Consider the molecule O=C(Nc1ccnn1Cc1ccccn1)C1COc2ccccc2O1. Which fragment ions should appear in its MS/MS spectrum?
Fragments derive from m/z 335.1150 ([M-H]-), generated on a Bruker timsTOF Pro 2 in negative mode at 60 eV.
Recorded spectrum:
93.0338; 100.0 <C6H5O->,
108.0211; 17.0 <C4H2N3O->,
109.0287; 77.9 <C6H5O2->,
121.0291; 13.1 <C7H5O2->
